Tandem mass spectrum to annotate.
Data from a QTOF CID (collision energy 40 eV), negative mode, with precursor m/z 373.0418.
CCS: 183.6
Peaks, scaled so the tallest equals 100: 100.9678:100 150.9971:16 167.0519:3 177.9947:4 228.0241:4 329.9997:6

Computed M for [M-H]-: 373.0418 + 1.0073 = 374.0491
Neutral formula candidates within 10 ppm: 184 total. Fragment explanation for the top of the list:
C17H15N2O4PS +0.2 ppm, 100%
C10H11ClN8O6 +0.2 ppm, 100%
C18H15ClN2O3S -0.3 ppm, 100%
C15H9F2N6O2P -0.5 ppm, 100%
C14H13F3N4OS2 +2.1 ppm, 100%
No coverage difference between C14H13F3N4OS2 and C10H11ClN8O6 was observed; formula = C14H13F3N4OS2 (+2.1 ppm, RDBE 9).
Top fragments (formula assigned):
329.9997 C12H7F3N3OS2-, loss of C2H5N
228.0241 C11H6N3OS-, loss of C3H6F3NS
177.9947 C6H3F3NS-, loss of C8H9N3OS
150.9971 C6H3N2OS-, loss of C8H9F3N2S
100.9678 CF3S-, loss of C13H12N4OS
Rough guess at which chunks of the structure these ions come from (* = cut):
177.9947 *c1cccnc1SC(F)(F)F
150.9971 *NC(=O)c1cccnc1S*
100.9678 *SC(F)(F)F
Result: N-{5-methyl-4H,5H,6H,7H-[1,3]thiazolo[5,4-c]pyridin-2-yl}-2-[(trifluoromethyl)sulfanyl]pyridine-3-carboxamide | C14H13F3N4OS2 | CN1CCc2nc(NC(=O)c3cccnc3SC(F)(F)F)sc2C1
